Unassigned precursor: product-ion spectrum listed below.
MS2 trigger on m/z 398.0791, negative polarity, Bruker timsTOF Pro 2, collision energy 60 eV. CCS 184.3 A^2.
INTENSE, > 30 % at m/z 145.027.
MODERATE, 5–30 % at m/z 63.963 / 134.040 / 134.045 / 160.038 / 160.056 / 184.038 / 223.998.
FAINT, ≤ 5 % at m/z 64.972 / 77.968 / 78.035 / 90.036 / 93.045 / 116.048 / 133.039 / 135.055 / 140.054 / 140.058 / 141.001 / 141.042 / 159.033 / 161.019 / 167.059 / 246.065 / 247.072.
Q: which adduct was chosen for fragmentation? [M-H]-
Determine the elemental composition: C17H16F3N3O3S
Substructures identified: amide; sulfonamide; benzene ring; pyridine; pyrrolidine; trifluoromethyl
Record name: N-[1-(pyridine-2-carbonyl)pyrrolidin-3-yl]-2-(trifluoromethyl)benzene-1-sulfonamide
SMILES: O=C(c1ccccn1)N1CCC(NS(=O)(=O)c2ccccc2C(F)(F)F)C1
